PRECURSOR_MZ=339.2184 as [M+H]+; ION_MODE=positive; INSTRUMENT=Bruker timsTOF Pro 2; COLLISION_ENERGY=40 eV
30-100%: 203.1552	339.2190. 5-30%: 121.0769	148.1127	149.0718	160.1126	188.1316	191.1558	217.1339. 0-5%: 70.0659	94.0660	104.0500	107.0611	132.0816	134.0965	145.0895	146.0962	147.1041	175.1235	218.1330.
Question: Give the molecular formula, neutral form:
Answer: C20H26N4O
Question: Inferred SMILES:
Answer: Cc1cccc(N2CCN(C(=O)C3CCc4cncn4C3)CC2)c1C
Question: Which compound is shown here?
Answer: 1-(2,3-dimethylphenyl)-4-{5H,6H,7H,8H-imidazo[1,5-a]pyridine-6-carbonyl}piperazine
